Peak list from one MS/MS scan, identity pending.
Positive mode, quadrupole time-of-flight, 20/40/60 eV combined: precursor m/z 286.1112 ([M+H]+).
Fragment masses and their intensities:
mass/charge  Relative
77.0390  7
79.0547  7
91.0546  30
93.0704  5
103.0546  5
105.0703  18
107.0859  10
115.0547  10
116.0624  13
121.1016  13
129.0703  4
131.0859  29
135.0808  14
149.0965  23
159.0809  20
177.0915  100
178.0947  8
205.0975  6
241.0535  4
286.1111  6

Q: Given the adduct [M+H]+, what is the neutral mass? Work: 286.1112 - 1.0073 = 285.1039 Da.
formula_candidates=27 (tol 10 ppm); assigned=C13H19NO4S; error=+1.6 ppm; rdbe=5
Product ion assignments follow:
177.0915 C11H13O2+, loss of C2H7NO2S
159.0809 C11H11O+, loss of C2H9NO3S
149.0965 C10H13O+, loss of C3H7NO3S
135.0808 C9H11O+, loss of C4H9NO3S
131.0859 C10H11+, loss of C3H9NO4S
121.1016 C9H13+, loss of C4H7NO4S
91.0546 C7H7+, loss of C6H13NO4S; benzyl/tropylium
Possible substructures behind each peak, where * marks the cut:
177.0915 *c1c(C)cc(C)c(CC(=O)O)c1C
159.0809 *C(=O)Cc1c(C)cc(C)c(*)c1C
131.0859 *Cc1c(C)cc(C)c(*)c1C
121.1016 *c1c(C)cc(C)c(*)c1C
Match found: C13H19NO4S / Cc1cc(C)c(S(=O)(=O)N(C)C)c(C)c1CC(=O)O
